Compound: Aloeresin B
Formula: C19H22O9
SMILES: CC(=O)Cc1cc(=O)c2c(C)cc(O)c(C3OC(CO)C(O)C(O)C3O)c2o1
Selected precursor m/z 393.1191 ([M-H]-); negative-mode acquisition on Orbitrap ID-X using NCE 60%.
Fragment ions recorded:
133.0656  3.4 C9H9O- | 147.0447  4.5 C9H7O2- |
159.0448  4.6 C10H7O2- | 159.0811  7.0 C11H11O- |
161.0605  21.8 C10H9O2- | 163.0398  3.3 |
171.0448  5.9 C11H7O2- | 173.0603  10.0 C11H9O2- |
188.0473  4.1 C11H8O3- | 189.0552  8.7 C11H9O3- |
191.0343  3.7 | 201.0553  16.5 C12H9O3- |
202.0630  100.0 C12H10O3- | 203.0707  89.8 C12H11O3- |
213.0552  10.0 C13H9O3- | 231.0655  14.3 C13H11O4- |
243.0657  5.0 C14H11O4- | 245.0810  61.0 C14H13O4- |
255.0656  4.5 C15H11O4- | 273.0761  4.3 C15H13O5-
